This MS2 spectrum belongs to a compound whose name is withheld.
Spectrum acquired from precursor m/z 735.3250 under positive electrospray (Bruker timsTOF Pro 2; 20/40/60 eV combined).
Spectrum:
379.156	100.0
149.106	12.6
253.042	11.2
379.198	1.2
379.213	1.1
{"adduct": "[2M+Na]+", "neutral_mass": "356.1671", "precursor_ion": "C38H48N8NaO2S2+", "fragments": "379.156 C19H24N4NaOS+; 253.042 C14H9N2OS+; 149.106 C7H14N2Na+", "formula": "C19H24N4OS", "rdbe": "10", "groups": "tertiary amine, urea, benzene ring, piperazine, thiazole", "smiles": "Cc1cccc(Cc2cnc(NC(=O)N3CCN(C4CC4)CC3)s2)c1"}
